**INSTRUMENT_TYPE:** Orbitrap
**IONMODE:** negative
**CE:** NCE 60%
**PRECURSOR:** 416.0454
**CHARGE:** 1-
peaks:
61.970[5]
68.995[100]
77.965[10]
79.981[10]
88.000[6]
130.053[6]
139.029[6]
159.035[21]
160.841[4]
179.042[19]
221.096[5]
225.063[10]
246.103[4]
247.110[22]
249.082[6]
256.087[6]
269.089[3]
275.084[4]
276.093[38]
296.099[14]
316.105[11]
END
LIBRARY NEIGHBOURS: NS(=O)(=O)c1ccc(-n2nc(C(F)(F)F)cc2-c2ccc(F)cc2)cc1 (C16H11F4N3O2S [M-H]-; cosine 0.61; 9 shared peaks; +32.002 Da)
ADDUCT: [M+Cl]-
NEUTRAL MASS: 381.0759
FORMULA: C17H14F3N3O2S
PRECURSOR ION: C17H14ClF3N3O2S-
CLASS: Azoles / Pyrazoles
GROUPS: sulfonamide; benzene ring; pyrazole; trifluoromethyl
NAME: celecoxib
SMILES: Cc1ccc(-c2cc(C(F)(F)F)nn2-c2ccc(S(N)(=O)=O)cc2)cc1
